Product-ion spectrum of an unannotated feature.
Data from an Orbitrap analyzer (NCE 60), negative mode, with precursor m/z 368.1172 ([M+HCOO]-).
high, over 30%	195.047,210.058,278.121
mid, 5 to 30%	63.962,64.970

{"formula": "C16H21NO4S", "smiles": "O=C(O)C1CCN(S(=O)(=O)c2ccc3c(c2)CCCC3)CC1"}
